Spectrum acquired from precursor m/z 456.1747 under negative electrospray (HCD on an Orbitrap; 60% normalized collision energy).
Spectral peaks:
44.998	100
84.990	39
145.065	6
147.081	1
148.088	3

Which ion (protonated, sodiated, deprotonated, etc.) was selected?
[M+HCOO]-
Molecular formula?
C20H24F3N3O3
SMILES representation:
Cc1c(CCC(=O)NC2(c3cccc(OC(F)(F)F)c3)CCOCC2)cnn1C
